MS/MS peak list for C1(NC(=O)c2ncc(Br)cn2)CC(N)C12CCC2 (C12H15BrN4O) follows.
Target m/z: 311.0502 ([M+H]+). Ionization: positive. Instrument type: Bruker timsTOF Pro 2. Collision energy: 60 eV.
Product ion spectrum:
77.0379=75%
82.0650=28%
91.0540=46%
93.0718=17%
104.9328=10%
131.9291=10%
156.9398=100%
Ion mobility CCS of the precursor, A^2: 165.3
